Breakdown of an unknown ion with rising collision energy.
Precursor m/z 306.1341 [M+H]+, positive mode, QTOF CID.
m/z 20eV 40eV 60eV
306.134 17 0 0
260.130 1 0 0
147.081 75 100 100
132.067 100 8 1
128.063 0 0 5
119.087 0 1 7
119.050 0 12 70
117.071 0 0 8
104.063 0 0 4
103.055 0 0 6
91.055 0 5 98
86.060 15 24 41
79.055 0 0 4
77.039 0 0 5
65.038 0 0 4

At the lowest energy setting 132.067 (C5H10NO3+) is the base peak; at the highest, 147.081 (C10H11O+) is.
fragments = 147.081 C10H11O+; 132.067 C5H10NO3+; 119.050 C8H7O+; 91.055 C7H7+; 86.060 C4H8NO+
formula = C16H19NO5
name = 4-[2-(3,4-dihydro-2H-1-benzopyran-6-yl)acetyl]morpholine-3-carboxylic acid
smiles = O=C(O)C1COCCN1C(=O)Cc1ccc2c(c1)CCCO2
